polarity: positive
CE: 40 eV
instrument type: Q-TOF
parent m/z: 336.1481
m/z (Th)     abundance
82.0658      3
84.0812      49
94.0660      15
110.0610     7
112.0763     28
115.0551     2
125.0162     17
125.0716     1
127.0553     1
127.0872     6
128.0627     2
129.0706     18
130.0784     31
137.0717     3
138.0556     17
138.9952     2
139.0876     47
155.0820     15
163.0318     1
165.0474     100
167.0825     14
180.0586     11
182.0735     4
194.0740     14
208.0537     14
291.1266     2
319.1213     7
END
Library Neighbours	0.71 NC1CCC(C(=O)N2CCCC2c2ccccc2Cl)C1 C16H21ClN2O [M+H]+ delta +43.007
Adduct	[M+H]+
Formula	C17H22ClN3O2
Precursor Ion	C17H23ClN3O2+
Fragments	165.0474 C10H10Cl+, 139.0876 C7H11N2O+, 84.0812 C5H10N+
Rdbe	8
Groups	amide; urea; benzene ring; piperidine; pyrrolidine; aryl chloride
Smiles	NC(=O)N1CCCC(C(=O)N2CCCC2c2ccccc2Cl)C1
